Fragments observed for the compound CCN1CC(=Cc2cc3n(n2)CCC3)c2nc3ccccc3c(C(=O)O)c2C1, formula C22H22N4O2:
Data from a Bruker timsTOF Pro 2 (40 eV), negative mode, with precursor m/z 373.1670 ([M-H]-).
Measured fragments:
M/Z: 107.061, 167.061, 180.069, 193.077, 272.112, 274.135, 299.131, 301.147, 329.179
abundance: 4, 3, 4, 3, 6, 8, 26, 27, 100
assignment: C6H7N2-, C11H7N2-, C12H8N2-, C13H9N2-, -, C18H16N3-, C19H15N4-, C19H17N4-, C21H21N4-
